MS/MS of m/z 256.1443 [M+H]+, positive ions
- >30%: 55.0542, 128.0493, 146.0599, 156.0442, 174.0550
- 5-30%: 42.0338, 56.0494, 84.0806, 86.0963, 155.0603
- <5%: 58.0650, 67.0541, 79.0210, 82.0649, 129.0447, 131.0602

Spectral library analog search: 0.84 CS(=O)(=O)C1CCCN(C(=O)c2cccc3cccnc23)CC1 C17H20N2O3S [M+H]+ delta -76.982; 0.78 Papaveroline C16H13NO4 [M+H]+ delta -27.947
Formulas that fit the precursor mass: C15H17N3O (-0.5 ppm), C7H21N5O3S (+2.0 ppm), C10H17F4N3 (+4.6 ppm); 4 CHNOPSFCl formulas within 5 ppm
Elemental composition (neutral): C15H17N3O
Count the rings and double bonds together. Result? 9
Which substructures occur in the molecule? amide; secondary amine; benzene ring; pyridine; piperidine
SMILES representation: O=C(NC1CCNCC1)c1cccc2cccnc12
MS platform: Orbitrap ID-X
CE: NCE 60%
